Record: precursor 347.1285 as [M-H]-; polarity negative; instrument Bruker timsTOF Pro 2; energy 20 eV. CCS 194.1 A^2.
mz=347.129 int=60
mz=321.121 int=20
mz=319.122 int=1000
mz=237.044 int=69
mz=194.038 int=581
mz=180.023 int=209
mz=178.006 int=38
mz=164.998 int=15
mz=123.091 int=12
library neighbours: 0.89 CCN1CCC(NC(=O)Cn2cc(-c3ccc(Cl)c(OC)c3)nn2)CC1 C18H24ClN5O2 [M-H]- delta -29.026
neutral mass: 348.1353
candidate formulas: C17H21ClN4O2 (+1.4 ppm), C13H26ClFO7 (+1.9 ppm), C20H25FS2 (-6.9 ppm); 82 CHNOPSFCl formulas within 10 ppm
formula: C17H21ClN4O2
smiles: c1cc(Cl)c(OC)cc1-c1cn(CC(=O)NC2CCCCC2)nn1
name: 2-[4-(4-chloro-3-methoxyphenyl)-1H-1,2,3-triazol-1-yl]-N-cyclohexylacetamide
